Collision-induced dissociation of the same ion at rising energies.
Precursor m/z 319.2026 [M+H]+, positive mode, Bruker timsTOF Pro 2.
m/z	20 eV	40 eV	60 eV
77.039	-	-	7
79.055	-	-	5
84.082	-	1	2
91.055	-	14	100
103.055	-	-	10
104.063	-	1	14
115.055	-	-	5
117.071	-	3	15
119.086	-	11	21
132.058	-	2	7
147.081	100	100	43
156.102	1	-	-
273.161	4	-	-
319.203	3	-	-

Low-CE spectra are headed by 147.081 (C10H11O+); high-CE spectra are headed by 91.055 (C7H7+).
FRAGMENTS	147.081 C10H11O+; 119.086 C9H11+; 117.071 C9H9+; 104.063 C8H8+; 103.055 C8H7+; 91.055 C7H7+
FORMULA	C18H26N2O3
SMILES	c1(C(C)C)ccc(C(=O)NC2CCN(C(=O)OCC)CC2)cc1
